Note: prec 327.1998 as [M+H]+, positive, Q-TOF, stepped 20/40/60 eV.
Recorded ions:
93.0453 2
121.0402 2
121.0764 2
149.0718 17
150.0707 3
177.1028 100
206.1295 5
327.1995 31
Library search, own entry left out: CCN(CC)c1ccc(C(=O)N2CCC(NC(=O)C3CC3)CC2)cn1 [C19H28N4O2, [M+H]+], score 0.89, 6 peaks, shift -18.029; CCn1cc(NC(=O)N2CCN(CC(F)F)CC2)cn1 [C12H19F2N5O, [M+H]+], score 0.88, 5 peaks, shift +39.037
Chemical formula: C16H24F2N4O
Product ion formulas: 206.1295 C11H16N3O+, 177.1028 C10H13N2O+, 149.0718 C8H9N2O+
Which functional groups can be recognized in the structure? amide, secondary amine, pyridine, piperidine
Name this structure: 6-(diethylamino)-N-[(3,3-difluoropiperidin-4-yl)methyl]pyridine-3-carboxamide
SMILES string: CCN(CC)c1ccc(C(=O)NCC2CCNCC2(F)F)cn1
